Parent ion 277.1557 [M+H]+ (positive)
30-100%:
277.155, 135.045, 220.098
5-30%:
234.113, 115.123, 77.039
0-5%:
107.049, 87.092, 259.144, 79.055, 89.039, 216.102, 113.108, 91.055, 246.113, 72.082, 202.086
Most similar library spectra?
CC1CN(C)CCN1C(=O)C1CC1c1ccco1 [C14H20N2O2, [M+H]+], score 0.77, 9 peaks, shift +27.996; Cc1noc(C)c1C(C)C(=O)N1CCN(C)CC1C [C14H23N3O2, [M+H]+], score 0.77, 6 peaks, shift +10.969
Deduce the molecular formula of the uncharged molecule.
C15H20N2O3
What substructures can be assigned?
carboxylic acid; amide; tertiary amine; benzene ring
Resolved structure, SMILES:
CN1CCCN(C(=O)Cc2cccc(C(=O)O)c2)CC1
MS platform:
Bruker timsTOF Pro 2
Which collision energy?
20/40/60 eV combined
CCS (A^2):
156.9
